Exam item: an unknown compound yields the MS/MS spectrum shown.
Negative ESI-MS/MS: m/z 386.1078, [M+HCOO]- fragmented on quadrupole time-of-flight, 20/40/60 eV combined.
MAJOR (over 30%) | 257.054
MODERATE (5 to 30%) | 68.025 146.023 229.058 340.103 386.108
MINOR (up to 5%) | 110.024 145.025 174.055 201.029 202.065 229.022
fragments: 340.103 C14H13F3N5O2-, 257.054 C11H8F3N2O2-, 68.025 C2H2N3-
neutral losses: CH2O2 (formic acid from the adduct) to 340.103
formula: C14H14F3N5O2
smiles: FC(F)(F)c1ccc(C(=O)N2CCC(O)(Cn3ccnn3)C2)nc1
name: 3-[(1H-1,2,3-triazol-1-yl)methyl]-1-[5-(trifluoromethyl)pyridine-2-carbonyl]pyrrolidin-3-ol
